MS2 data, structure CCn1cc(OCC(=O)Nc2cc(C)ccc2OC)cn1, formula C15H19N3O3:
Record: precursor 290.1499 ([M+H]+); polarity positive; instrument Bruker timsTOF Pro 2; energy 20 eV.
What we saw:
Product m/z;intensity %;assignment
113.0716;6;C5H9N2O+
122.0608;11;C7H8NO+
125.0718;31;C6H9N2O+
135.0697;7;C8H9NO+
137.0842;7;C8H11NO+
138.0921;18;C8H12NO+
148.0766;6;C9H10NO+
150.0920;100;C9H12NO+
153.0667;15;C7H9N2O2+
178.0869;3;C10H12NO2+
179.0952;21;C10H13NO2+
290.1504;81;C15H20N3O3+
Ion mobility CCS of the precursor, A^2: 177.2
